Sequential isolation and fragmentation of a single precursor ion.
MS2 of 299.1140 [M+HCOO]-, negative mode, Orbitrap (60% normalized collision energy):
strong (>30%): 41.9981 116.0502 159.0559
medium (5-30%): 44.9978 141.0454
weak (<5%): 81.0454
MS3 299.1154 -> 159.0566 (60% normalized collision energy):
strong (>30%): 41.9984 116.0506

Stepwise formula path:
C15H15N4O3- -(C6H8N2O2)-> C9H7N2O-
Which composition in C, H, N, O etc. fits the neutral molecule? C14H14N4O. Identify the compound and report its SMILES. Cc1cc(CNC(=O)c2cc3ccccc3[nH]2)n[nH]1.
